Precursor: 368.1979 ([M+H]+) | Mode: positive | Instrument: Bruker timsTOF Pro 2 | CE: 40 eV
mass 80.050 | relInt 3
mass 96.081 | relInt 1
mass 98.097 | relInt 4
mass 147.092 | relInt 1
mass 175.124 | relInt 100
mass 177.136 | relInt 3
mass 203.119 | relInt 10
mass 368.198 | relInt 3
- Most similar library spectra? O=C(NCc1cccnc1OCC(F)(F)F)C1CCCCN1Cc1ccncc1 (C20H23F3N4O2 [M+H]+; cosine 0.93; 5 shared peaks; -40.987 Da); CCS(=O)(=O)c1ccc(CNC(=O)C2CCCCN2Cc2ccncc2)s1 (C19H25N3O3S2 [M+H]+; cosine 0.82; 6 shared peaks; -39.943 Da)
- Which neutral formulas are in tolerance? C18H32ClF2NS (-1.6 ppm), C21H25N3O3 (+2.8 ppm), C12H30N7O2PS (-3.6 ppm), C13H30ClN7OS (-4.0 ppm), C16H34ClN3S2 (+6.4 ppm); 46 CHNOPSFCl formulas within 10 ppm
- Neutral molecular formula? C21H25N3O3
- Which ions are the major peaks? 203.119 C12H15N2O+; 175.124 C11H15N2+; 98.097 C6H12N+
- What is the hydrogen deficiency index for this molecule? 11
- Give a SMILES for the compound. O=C(NCC1COc2ccccc2O1)N1CCCCCC1c1ccncc1
